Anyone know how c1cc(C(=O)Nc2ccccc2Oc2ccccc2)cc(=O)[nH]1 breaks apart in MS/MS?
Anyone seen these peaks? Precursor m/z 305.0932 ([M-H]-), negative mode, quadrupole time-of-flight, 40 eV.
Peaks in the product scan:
Peak m/z	66.0355	93.0216	93.0296	93.0342	94.0290	152.0980	182.0599	184.0422	184.0770
Abundance	20	41	22	100	29	2	9	4	36
assignment	C4H4N-	C5H3NO-	-	C6H5O-	C5H4NO-	-	-	-	C12H10NO-
